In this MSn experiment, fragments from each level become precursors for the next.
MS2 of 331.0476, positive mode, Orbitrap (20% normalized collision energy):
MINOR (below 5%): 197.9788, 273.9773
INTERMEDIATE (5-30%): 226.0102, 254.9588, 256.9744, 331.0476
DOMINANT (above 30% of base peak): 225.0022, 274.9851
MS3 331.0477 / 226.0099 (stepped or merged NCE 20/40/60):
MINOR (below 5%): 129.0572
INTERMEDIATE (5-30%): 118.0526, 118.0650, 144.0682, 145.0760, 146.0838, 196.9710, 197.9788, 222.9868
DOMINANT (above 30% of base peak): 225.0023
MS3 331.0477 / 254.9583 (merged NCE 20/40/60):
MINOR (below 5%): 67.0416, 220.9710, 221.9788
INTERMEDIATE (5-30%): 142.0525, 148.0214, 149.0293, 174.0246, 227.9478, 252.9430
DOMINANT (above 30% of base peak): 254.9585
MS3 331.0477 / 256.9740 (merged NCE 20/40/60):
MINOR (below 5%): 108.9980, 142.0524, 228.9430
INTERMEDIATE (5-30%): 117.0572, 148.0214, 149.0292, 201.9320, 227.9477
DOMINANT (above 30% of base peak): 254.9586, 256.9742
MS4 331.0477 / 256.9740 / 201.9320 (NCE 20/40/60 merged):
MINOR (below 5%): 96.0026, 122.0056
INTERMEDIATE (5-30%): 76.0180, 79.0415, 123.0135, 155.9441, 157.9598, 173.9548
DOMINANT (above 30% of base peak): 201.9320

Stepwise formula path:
C13H20BrN2OS+, minus C4H9OS gives C9H11BrN2+
C13H20BrN2OS+, minus C4H12O gives C9H8BrN2S+
C13H20BrN2OS+, minus C4H10O gives C9H10BrN2S+, minus C3H5N gives C6H5BrNS+
Adduct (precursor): [M+H]+
Predicted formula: C13H19BrN2OS
Tentative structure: c1ncc(Br)cc1C1CCCN1[S+]([O-])C(C)(C)C
